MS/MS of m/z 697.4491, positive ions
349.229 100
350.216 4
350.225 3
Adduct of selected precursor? [2M+H]+
What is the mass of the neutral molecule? 348.2213
State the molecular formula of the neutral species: C20H29FN2O2
What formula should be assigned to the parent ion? C40H59F2N4O4+
Which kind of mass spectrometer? Bruker timsTOF Pro 2
Which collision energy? 20 eV
